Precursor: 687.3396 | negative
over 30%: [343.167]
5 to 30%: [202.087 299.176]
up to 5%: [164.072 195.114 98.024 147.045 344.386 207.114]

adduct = [2M-H]-
formula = C19H24N2O4
fragments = 343.167 C19H23N2O4-, 299.176 C18H23N2O2-, 202.087 C12H12NO2-, 164.072 C9H10NO2-
name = 2-[(1-cyclopentyl-5-oxopyrrolidin-3-yl)formamido]-3-phenylpropanoic acid
smiles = O=C(NC(Cc1ccccc1)C(=O)O)C1CC(=O)N(C2CCCC2)C1
instrument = Bruker timsTOF Pro 2
collision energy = 20/40/60 eV combined
ccs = 260.4
